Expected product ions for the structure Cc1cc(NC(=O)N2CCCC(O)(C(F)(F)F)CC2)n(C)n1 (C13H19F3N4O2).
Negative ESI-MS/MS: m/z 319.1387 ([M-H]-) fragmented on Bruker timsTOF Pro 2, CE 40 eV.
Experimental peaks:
m/z 68.9948;0.13 (CF3-),95.0483;0.21 (C6H7O-),110.0719;1.00 (C5H8N3-),112.0761;0.29 (C6H10NO-)
CCS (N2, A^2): 188.2
